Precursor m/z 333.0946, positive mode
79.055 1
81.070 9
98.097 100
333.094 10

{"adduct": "[M+H]+", "candidate_formulas": "C19H10F2N4 (-0.1 ppm), C13H20N2O4S2 (+2.6 ppm), C12H15F2N4O3P (+7.0 ppm), C9H13F5N6S (+9.2 ppm); 88 CHNOPSFCl formulas within 10 ppm", "formula": "C13H20N2O4S2", "fragments": "98.097 C6H12N+; 81.070 C6H9+", "smiles": "COC(=O)c1scc(C)c1S(=O)(=O)NC1(CN)CCCC1", "instrument": "Bruker timsTOF Pro 2", "collision_energy": "20 eV", "ccs": "171.8"}
